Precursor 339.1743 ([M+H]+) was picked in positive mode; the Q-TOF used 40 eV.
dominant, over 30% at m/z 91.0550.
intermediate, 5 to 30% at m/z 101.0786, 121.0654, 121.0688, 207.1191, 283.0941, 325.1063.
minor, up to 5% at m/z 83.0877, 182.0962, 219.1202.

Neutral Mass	338.1664
Formula	C17H26N2O3S
Precursor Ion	C17H27N2O3S+
Groups	methoxy, sulfonamide, benzene ring
Smiles	N1(S(=O)(=O)N(Cc2ccccc2OC)C2CC2)CCCCCC1
Name	N-cyclopropyl-N-[(2-methoxyphenyl)methyl]azepane-1-sulfonamide
